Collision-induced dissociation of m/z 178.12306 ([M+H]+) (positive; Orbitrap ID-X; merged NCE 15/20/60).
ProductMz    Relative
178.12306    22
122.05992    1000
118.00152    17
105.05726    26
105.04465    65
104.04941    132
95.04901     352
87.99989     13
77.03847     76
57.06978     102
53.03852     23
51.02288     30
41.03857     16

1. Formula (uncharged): C11H15NO
2. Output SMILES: CC(C)(C)[N+]([O-])=Cc1ccccc1
3. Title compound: n-tert-butyl-alpha-phenylnitrone
